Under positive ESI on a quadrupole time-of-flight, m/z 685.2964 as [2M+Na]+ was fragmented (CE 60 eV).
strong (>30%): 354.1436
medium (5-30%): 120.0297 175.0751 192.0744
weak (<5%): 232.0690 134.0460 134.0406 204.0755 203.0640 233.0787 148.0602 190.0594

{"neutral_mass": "331.1532", "formula": "C17H21N3O4", "fragments": "354.1436 C17H21N3NaO4+; 192.0744 C7H11N3NaO2+; 175.0751 C11H11O2+", "groups": "amide; benzene ring; morpholine", "smiles": "CCc1ccc(OCC(=O)N2CCOCC2c2nnc(C)o2)cc1"}
